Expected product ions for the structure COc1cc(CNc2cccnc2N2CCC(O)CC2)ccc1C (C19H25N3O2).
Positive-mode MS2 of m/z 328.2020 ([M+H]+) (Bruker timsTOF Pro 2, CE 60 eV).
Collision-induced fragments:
77.039|0.61 79.055|0.33 91.055|0.56 92.062|0.27 93.045|0.08 102.047|0.06 103.055|0.52 105.070|0.53 120.057|0.70 121.076|0.20 122.074|0.04 135.081|1.00
CCS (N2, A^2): 186.2
